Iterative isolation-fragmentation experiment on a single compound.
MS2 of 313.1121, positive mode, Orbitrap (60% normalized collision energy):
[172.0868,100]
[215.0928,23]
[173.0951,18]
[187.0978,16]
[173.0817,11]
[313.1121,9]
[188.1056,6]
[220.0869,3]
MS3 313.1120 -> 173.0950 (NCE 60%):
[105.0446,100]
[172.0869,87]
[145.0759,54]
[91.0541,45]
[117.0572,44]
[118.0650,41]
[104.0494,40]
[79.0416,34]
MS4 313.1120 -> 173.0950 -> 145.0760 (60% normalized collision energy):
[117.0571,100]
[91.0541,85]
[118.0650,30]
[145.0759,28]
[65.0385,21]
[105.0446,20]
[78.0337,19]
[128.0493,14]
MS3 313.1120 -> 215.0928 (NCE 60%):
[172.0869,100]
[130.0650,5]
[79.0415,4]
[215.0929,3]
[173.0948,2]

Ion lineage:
C16H17N4OS+ -(C5H6S)-> C11H11N4O+
Ion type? [M+H]+. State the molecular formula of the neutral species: C16H16N4OS. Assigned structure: Cn1nc(-c2ccncc2)cc1CNC(=O)Cc1cccs1.
